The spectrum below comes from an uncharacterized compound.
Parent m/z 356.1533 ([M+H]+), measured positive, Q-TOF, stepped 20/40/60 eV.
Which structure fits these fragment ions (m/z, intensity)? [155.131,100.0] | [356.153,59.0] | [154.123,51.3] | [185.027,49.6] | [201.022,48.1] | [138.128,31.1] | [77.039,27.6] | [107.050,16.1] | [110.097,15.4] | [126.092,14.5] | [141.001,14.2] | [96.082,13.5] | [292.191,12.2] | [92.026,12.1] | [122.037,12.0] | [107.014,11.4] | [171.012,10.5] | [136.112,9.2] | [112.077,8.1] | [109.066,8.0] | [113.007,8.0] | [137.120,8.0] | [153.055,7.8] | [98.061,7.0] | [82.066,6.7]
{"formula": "C17H25NO5S", "smiles": "COc1cccc(OC)c1S(=O)(=O)N1CC(C)(C)OC2CCCC21"}
